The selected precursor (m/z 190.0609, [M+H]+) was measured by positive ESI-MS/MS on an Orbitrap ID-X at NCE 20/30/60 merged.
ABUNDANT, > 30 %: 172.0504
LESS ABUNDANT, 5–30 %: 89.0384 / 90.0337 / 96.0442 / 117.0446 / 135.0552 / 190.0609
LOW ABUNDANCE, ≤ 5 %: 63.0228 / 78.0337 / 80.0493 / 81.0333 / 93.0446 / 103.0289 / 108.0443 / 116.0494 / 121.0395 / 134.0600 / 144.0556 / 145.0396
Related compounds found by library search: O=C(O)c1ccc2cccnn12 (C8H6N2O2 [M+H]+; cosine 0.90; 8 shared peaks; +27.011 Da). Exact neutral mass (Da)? 189.0538. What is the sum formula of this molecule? C9H7N3O2. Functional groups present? carboxylic acid; pyridine; pyrazole. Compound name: 2-(1H-pyrazol-1-yl)pyridine-3-carboxylic acid. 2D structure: O=C(O)c1cccnc1-n1cccn1.
